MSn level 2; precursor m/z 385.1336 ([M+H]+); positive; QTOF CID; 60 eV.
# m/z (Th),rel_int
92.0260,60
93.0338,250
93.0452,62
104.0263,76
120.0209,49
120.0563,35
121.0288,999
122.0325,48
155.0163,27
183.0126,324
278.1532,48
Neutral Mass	384.1256
Fragments	183.0126 C8H7O3S+; 120.0563 C6H6N3+; 93.0338 C6H5O+
Formula	C19H20N4O3S
Smiles	CS(=O)(=O)c1ccc(C(=O)N2CCC(c3nnc4ccccn34)CC2)cc1
Name	1-(4-methanesulfonylbenzoyl)-4-{[1,2,4]triazolo[4,3-a]pyridin-3-yl}piperidine
